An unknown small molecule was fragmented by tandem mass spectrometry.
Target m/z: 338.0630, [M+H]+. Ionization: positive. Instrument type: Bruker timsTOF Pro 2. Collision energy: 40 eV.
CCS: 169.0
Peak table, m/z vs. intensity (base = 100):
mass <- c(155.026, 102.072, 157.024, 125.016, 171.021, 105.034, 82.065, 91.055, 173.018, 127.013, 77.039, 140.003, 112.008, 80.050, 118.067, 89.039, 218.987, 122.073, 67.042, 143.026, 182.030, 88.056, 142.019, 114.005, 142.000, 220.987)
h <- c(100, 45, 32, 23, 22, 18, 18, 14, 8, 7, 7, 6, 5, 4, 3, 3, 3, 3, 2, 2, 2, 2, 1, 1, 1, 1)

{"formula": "C13H17ClFNO4S", "groups": "alcohol, methoxy, sulfonamide, benzene ring, pyrrolidine, aryl chloride", "smiles": "COc1cc(C)c(S(=O)(=O)N2CC(F)CC2CO)cc1Cl"}
